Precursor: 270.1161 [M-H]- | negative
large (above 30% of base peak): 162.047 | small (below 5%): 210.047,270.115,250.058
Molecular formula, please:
C14H14FN5
Structure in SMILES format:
Cc1c(CNc2ncnc3ccc(F)cc23)cnn1C
Instrument:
Orbitrap ID-X
CE:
NCE 30%
